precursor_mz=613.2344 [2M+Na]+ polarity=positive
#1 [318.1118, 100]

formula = C15H18FNO4
instrument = Bruker timsTOF Pro 2
collision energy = 20 eV
ccs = 234.0
